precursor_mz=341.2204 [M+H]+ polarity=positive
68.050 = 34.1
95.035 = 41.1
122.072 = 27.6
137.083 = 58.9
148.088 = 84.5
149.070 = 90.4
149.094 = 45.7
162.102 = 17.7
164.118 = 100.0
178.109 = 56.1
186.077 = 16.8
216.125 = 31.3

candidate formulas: C14H33N2O5P (+1.2 ppm), C17H24N8 (+2.1 ppm), C18H32ClF3 (-3.9 ppm), C12H30FN6O2P (-6.1 ppm), C18H35Cl2F (+9.2 ppm); 25 CHNOPSFCl formulas within 10 ppm
formula: C17H24N8
smiles: CCCc1cc(NC2CCc3nc(C(C)C)nn3C2)n2ncnc2n1
instrument: Bruker timsTOF Pro 2
collision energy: 60 eV
ccs: 193.1
